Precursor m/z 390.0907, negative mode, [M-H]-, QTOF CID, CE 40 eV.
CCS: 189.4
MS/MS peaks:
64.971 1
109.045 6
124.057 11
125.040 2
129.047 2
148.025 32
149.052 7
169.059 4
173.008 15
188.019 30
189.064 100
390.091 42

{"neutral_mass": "391.0978", "fragments": "189.064 C8H8F3N2-, 188.019 C7H7FNO2S-, 173.008 C7H6FO2S-, 169.059 C8H7F2N2-, 149.052 C8H6FN2-, 109.045 C7H6F-", "formula": "C16H17F4N3O2S", "rdbe": "8", "groups": "sulfonamide; benzene ring; imidazole; trifluoromethyl; aryl fluoride", "smiles": "Cc1cc(F)cc(S(=O)(=O)NCC2CCc3nc(C(F)(F)F)cn3C2)c1"}
